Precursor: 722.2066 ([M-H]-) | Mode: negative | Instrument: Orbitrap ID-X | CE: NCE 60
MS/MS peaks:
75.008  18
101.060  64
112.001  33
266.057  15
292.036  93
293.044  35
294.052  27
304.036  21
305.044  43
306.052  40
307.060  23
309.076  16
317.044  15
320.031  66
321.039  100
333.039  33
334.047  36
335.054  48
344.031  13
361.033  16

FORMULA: C34H36F3NO13
GROUPS: ester, amide, ketone, phenol, alcohol, methoxy, benzene ring
SMILES: CCCCC(=O)OCC(=O)C1(O)Cc2c(O)c3c(c(O)c2C(OC2CC(NC(=O)C(F)(F)F)C(O)C(C)O2)C1)C(=O)c1c(OC)cccc1C3=O
NAME: Valrubicin
